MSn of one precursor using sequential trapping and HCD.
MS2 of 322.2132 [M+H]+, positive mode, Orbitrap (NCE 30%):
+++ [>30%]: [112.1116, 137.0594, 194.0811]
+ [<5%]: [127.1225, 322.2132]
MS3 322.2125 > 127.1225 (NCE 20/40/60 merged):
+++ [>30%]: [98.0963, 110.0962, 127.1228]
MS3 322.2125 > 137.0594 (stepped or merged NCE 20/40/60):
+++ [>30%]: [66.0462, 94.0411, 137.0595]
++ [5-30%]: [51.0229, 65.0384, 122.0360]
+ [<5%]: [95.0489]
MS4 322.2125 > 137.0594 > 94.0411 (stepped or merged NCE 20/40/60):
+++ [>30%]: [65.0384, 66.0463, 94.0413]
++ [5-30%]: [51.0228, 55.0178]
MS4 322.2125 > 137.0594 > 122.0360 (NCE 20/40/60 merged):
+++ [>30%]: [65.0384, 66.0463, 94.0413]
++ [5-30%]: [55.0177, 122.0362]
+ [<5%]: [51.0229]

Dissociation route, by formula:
C17H28N3O3+ -(C10H13NO3)-> C7H15N2+
C17H28N3O3+ -(C9H19N3O)-> C8H9O2+ -(C2H3O)-> C6H6O+
C17H28N3O3+ -(C9H19N3O)-> C8H9O2+ -(CH3)-> C7H6O2+
1. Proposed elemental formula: C17H27N3O3
2. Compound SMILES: C(C)N1CCCC1CNCc1ccc(OCC(N)=O)c(OC)c1
